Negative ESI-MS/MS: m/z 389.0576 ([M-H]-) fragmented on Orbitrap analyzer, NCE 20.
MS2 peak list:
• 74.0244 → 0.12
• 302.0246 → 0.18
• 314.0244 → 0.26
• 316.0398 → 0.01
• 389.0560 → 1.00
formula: C18H16Cl2N4O2
smiles: Nc1ccc(-c2cc(Cl)c(Cl)c3[nH]c4c(c23)CN(C(=O)CO)CC4)cn1
